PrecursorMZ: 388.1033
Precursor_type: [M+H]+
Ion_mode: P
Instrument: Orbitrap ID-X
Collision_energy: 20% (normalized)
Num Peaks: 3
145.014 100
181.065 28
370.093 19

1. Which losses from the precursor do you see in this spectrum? H2O (water) to 370.093
2. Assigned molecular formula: C20H21NO3S2
3. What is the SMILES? O=C(NCC1(O)CSCCSC1)C1c2ccccc2Oc2ccccc21
